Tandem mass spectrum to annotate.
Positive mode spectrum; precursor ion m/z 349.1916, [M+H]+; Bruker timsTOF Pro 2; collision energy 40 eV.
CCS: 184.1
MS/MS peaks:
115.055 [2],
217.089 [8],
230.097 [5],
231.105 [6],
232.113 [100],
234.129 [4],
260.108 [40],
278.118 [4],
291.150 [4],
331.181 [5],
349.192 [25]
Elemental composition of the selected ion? C22H25N2O2+
Molecular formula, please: C22H24N2O2
Write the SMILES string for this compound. Cc1nc2ccccc2c(-c2ccccc2)c1CC(=O)N(C)C(C)CO
